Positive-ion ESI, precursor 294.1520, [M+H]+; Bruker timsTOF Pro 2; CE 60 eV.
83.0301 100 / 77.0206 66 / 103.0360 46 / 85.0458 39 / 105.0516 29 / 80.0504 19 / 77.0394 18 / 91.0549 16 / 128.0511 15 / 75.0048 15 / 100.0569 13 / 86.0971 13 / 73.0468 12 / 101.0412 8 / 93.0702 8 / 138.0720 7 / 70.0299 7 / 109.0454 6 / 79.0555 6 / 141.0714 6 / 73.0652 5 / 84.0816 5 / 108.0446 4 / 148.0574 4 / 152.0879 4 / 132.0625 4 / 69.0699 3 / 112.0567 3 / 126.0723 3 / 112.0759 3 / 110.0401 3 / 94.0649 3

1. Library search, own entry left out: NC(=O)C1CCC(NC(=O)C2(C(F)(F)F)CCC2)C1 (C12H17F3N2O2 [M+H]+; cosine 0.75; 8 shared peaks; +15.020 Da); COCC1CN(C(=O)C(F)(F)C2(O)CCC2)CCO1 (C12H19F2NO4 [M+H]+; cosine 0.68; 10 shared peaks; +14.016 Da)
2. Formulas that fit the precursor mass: C16H23NO2S (-0.8 ppm), C13H21F2NO4 (+2.9 ppm), C12H19N7S (+8.4 ppm), C12H23NO7 (-9.3 ppm); 16 CHNOPSFCl formulas within 10 ppm
3. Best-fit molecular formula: C13H21F2NO4
4. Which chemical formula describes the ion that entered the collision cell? C13H22F2NO4+
5. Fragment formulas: 103.0360 C5H5F2+; 85.0458 C5H6F+; 77.0206 C3H3F2+
6. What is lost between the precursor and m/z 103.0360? C8H17NO4
7. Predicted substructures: ester; amide; alcohol; methoxy
8. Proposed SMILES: CCC(CC)(NC(=O)C(F)(F)C1(O)CCC1)C(=O)OC
